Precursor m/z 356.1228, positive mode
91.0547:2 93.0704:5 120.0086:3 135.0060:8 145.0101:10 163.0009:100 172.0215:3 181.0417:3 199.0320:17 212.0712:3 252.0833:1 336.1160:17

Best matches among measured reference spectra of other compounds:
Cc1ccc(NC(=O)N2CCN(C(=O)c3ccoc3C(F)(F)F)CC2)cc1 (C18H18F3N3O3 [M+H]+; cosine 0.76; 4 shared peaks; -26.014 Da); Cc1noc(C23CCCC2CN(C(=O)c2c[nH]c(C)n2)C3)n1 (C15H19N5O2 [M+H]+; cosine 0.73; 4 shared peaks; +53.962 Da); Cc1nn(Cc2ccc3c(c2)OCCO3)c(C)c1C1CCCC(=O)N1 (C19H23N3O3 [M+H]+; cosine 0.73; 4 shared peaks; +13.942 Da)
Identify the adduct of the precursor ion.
[M+H]+
Possible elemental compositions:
C18H20ClF2NO2 (+1.3 ppm), C8H18ClF4N7O2 (+2.4 ppm), C16H16F3N3O3 (+3.2 ppm), C12H22ClF4NO4 (-5.1 ppm), C14H24F2NO3PS (-7.7 ppm); 85 CHNOPSFCl formulas within 10 ppm
Formula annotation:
C16H16F3N3O3
Losses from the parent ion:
FH (hydrogen fluoride) to 336.1160
Proposed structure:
Cc1noc(C23CCCC2CN(C(=O)c2ccoc2C(F)(F)F)C3)n1
Which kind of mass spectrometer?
Bruker timsTOF Pro 2
Energy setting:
40 eV
Collision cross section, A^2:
167.9
